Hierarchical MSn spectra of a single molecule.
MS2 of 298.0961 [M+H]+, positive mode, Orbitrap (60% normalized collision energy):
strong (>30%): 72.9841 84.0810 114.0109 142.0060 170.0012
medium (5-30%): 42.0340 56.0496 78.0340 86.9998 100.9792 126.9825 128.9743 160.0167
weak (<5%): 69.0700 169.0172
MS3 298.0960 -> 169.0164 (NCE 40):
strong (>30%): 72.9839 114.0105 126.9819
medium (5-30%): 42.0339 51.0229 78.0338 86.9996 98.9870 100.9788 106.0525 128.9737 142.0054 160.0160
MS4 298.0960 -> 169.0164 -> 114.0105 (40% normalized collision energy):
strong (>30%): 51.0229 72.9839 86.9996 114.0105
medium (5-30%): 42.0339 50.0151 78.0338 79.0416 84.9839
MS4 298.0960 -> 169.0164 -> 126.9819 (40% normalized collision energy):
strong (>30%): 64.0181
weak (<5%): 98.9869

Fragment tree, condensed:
C13H17ClN3O3+ -(C6H11NO2)-> C7H6ClN2O+ -(C2HNO)-> C5H5ClN+
C13H17ClN3O3+ -(C6H11NO2)-> C7H6ClN2O+ -(C2H4N)-> C5H2ClNO+
{"formula": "C13H16ClN3O3", "smiles": "COc1ncc(C(=O)NC2CCCCNC2=O)cc1Cl"}
